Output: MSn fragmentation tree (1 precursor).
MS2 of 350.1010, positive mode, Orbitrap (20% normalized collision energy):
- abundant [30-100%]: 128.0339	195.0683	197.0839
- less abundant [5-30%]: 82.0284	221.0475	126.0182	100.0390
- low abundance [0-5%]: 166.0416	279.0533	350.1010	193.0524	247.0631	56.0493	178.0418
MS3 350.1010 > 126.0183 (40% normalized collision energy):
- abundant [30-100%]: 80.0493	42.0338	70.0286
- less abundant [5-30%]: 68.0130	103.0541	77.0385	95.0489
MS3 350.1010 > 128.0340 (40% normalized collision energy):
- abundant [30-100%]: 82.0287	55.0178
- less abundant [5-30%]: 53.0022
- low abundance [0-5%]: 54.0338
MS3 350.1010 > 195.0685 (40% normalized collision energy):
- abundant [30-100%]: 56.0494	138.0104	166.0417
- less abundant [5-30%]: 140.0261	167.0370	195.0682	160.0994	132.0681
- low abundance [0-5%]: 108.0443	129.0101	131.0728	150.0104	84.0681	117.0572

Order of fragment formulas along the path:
C15H17ClN5O3+ -(C5H5N3O3)-> C10H12ClN2+
Q: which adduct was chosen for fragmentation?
[M+H]+
What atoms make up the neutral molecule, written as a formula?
C15H16ClN5O3
Structure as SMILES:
C1CN(c2cccc(Cl)c2)CCN1C(=O)c1cn(CC(=O)O)nn1
